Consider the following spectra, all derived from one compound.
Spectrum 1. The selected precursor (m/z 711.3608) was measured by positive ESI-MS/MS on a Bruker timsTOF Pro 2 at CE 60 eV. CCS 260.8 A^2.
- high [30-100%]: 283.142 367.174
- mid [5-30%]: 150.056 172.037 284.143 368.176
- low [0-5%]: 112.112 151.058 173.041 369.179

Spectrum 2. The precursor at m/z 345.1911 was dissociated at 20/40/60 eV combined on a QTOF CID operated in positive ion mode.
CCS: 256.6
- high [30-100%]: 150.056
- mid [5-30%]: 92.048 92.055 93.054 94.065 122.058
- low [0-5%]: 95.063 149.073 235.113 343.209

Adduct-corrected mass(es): 344.1858 from 711.3608 as [2M+Na]+; 344.1838 from 345.1911 as [M+H]+.
Question: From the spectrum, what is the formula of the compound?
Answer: C18H24N4O3
Question: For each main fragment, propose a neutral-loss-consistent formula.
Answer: from the [2M+Na]+ precursor, 367.174 C18H24N4NaO3+, 283.142 C15H20N2NaO2+, 172.037 C8H7NNaO2+, 150.056 C8H8NO2+
Question: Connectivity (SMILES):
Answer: Cc1nc(C2(NC(=O)Cn3cccc(C)c3=O)CCCCCC2)no1
Question: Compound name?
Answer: N-[1-(5-methyl-1,2,4-oxadiazol-3-yl)cycloheptyl]-2-(3-methyl-2-oxo-1,2-dihydropyridin-1-yl)acetamide
